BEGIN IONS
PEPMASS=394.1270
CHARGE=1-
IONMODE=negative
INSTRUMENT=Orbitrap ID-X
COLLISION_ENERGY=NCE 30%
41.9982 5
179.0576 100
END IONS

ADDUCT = [M-H]-
NEUTRAL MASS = 395.1342
FORMULA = C18H17N7O4
FRAGMENTS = 179.0576 C7H7N4O2-; 41.9982 CNO-
DIAGNOSTIC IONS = 41.9982 = cyanate
SMILES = Cn1ccnc1C1(CNC(=O)c2ccc(-n3cc[nH]c3=O)cc2)NC(=O)NC1=O
